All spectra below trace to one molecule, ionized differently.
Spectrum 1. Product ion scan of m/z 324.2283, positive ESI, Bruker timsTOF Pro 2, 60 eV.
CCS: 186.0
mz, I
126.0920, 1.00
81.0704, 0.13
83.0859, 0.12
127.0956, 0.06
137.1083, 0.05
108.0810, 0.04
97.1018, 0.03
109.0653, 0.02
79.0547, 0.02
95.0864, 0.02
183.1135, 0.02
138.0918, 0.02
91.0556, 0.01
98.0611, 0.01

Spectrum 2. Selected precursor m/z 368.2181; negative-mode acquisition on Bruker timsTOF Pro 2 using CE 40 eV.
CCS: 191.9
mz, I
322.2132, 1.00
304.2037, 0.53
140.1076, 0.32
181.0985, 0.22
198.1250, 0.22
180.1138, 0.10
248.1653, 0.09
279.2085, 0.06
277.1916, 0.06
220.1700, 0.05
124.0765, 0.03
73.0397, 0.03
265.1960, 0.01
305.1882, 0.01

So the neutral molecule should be 323.2210 from 324.2283 as [M+H]+, 323.2199 from 368.2181 as [M+HCOO]-.
1. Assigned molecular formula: C17H29N3O3
2. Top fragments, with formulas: from the [M+H]+ precursor, 137.1083 C8H13N2+, 126.0920 C7H12NO+, 108.0810 C7H10N+, 83.0859 C6H11+, 81.0704 C6H9+
3. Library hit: 2-{[4-(2-cyclohexylacetamido)cyclohexyl]formamido}acetamide
4. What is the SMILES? NC(=O)CNC(=O)C1CCC(NC(=O)CC2CCCCC2)CC1
